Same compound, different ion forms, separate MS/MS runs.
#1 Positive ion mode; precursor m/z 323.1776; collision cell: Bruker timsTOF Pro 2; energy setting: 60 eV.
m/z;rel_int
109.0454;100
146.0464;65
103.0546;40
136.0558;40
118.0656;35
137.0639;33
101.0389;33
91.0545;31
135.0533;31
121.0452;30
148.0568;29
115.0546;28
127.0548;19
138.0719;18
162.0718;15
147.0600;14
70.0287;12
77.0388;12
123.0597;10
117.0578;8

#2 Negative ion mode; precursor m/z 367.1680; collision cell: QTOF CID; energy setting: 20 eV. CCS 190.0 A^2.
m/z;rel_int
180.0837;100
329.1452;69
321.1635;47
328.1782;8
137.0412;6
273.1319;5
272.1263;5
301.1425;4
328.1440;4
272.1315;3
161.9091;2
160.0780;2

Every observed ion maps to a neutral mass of 322.1703 from 323.1776 as [M+H]+; 322.1698 from 367.1680 as [M+HCOO]-.
Q: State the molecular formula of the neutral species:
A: C17H23FN2O3
Q: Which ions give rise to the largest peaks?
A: from the [M+H]+ precursor, 137.0639 C8H8FN+, 136.0558 C8H7FN+, 118.0656 C8H8N+, 109.0454 C7H6F+, 103.0546 C8H7+
Q: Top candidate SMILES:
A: N(CC1CCOCC1)C(=O)N1CCOC(c2cccc(F)c2)C1
